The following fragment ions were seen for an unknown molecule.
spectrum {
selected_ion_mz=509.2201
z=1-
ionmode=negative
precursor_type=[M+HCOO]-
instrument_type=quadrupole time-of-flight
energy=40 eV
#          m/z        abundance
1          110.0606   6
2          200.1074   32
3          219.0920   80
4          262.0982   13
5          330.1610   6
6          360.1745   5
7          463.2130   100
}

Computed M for [M+HCOO]-: 509.2201 - 44.9982 = 464.2219
194 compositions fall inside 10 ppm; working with C29H28N4O2 (+1.4 ppm; RDBE 18).
MS2 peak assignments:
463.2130 C29H27N4O2-, loss of formic acid from the adduct (CH2O2)
330.1610 C21H20N3O-, loss of C9H9NO3
262.0982 C16H12N3O-, loss of C14H17NO3
219.0920 C15H11N2-, loss of C15H18N2O4
200.1074 C13H14NO-, loss of C17H15N3O3
Substructure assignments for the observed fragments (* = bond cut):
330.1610 *C1CCN(C(=O)c2cn(-c3ccccc3)nc2-c2ccccc2)CC1
262.0982 *N(*)C(=O)c1cn(-c2ccccc2)nc1-c1ccccc1
219.0920 *c1cn(-c2ccccc2)nc1-c1ccccc1
200.1074 *CCC(CC*)C(=O)NCc1ccccc1
With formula C29H28N4O2, the structure that explains the spectrum is O=C(NCc1ccccc1)C1CCN(C(=O)c2cn(-c3ccccc3)nc2-c2ccccc2)CC1.
